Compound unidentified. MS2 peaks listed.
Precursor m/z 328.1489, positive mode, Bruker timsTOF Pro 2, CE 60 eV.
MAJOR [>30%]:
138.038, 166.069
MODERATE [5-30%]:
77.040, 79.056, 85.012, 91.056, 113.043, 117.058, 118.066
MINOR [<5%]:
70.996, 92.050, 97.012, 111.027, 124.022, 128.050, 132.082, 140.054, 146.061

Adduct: [M+H]+
Formula: C18H21N3OS
Smiles: CC(NC(=O)C1CC1c1cccnc1)c1nc2c(s1)CCCC2
